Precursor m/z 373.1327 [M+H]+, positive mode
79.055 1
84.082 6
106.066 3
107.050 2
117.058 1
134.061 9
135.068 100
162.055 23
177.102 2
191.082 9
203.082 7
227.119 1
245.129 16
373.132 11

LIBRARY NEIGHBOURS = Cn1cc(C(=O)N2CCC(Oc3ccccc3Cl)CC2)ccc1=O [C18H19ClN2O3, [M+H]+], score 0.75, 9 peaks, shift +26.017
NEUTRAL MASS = 372.1241
FORMULA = C20H21ClN2O3
FRAGMENTS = 245.129 C14H17N2O2+, 203.082 C11H11N2O2+, 191.082 C10H11N2O2+, 162.055 C9H8NO2+, 134.061 C8H8NO+, 106.066 C7H8N+, 84.082 C5H10N+
DIAGNOSTIC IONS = 84.082 = tetrahydropyridinium (piperidine type)
SMILES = C1(Oc2ccccc2Cl)CCN(C(=O)c2cc(C3CC3)[nH]c(=O)c2)CC1
INSTRUMENT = Bruker timsTOF Pro 2
COLLISION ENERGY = 40 eV
